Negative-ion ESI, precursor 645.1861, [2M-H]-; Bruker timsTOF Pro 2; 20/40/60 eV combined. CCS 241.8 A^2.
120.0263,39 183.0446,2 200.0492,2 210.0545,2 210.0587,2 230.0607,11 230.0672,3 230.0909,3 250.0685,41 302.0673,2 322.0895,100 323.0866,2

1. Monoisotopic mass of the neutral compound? 323.0969
2. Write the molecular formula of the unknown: C16H15F2NO4
3. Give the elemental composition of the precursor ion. C32H29F4N2O8-
4. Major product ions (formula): 322.0895 C16H14F2NO4-, 250.0685 C13H10F2NO2-
5. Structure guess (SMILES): Cc1occc1C(=O)N(CCC(=O)O)Cc1cccc(F)c1F
